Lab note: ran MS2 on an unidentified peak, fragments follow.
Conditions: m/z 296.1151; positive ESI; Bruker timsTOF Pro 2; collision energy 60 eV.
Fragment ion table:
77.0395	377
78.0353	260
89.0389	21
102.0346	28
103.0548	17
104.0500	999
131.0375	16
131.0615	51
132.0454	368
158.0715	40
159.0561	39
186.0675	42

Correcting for [M+H]+, the parent compound comes out at 296.1151 - 1.0073 = 295.1078 Da.
29 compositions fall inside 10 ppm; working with C15H13N5O2 (+3.0 ppm; RDBE 12).
Given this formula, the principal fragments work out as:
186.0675 C10H8N3O+, loss of C5H6N2O
158.0715 C9H8N3+, loss of C6H6N2O2
132.0454 C8H6NO+, loss of C7H8N4O
104.0500 C7H6N+, loss of C8H8N4O2
78.0353 C5H4N+, loss of C10H10N4O2
77.0395 C6H5+, loss of C9H9N5O2; phenyl
Matched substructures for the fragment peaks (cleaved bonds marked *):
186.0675 *C(=O)c1ccc(-n2cncn2)cc1C
158.0715 *c1ccc(-n2cncn2)cc1C
132.0454 *NC(=O)c1ccc(*)cc1C
78.0353 *c1ccncc1*
Solution: N-(4-hydroxypyridin-3-yl)-2-methyl-4-(1H-1,2,4-triazol-1-yl)benzamide (C15H13N5O2), SMILES Cc1cc(-n2cncn2)ccc1C(=O)Nc1cnccc1O.
